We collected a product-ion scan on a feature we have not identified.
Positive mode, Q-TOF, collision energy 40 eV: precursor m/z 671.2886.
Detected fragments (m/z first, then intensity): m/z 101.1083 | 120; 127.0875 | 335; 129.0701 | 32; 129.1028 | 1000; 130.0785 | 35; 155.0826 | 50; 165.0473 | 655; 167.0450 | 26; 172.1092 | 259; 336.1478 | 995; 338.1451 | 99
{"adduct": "[2M+H]+", "formula": "C17H22ClN3O2", "groups": "lactam, urea, benzene ring, piperazine, aryl chloride", "smiles": "CCN1CCN(C(=O)NC2CC(c3ccc(Cl)cc3)C2)CC1=O", "name": "4-ethyl-3-oxo-N-[(1r,3r)-3-(4-chlorophenyl)cyclobutyl]piperazine-1-carboxamide"}
